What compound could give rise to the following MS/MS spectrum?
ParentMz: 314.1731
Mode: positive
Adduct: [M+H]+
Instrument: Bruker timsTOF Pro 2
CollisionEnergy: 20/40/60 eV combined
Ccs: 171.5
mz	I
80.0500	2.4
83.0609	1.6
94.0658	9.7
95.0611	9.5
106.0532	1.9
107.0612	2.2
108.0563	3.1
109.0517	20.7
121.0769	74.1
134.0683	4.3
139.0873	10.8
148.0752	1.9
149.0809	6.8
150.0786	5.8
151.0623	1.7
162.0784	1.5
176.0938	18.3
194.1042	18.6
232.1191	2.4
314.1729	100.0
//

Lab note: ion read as [M+H]+, so M = 314.1731 - 1.0073 = 313.1658 Da.
formula_candidates=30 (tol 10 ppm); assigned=C15H19N7O; error=+2.3 ppm; rdbe=10
Fragment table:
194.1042 C8H12N5O+, loss of C7H8N2
176.0938 C8H10N5+, loss of C7H10N2O
150.0786 C6H8N5+, loss of C9H12N2O
139.0873 C7H11N2O+, loss of C8H9N5
121.0769 C7H9N2+, loss of C8H11N5O
95.0611 C5H7N2+, loss of C10H13N5O
94.0658 C6H8N+, loss of C9H12N6O
Fragment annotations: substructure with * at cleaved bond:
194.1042 *OCCN(*)c1cc(C)nc2ncnn12
150.0786 *N(*)c1cc(C)nc2ncnn12
121.0769 *CC(*)Cn1cc(C)cn1
95.0611 *Cn1cc(C)cn1
Annotation: Cc1cnn(CC2CN(c3cc(C)nc4ncnn34)CCO2)c1, C15H19N7O
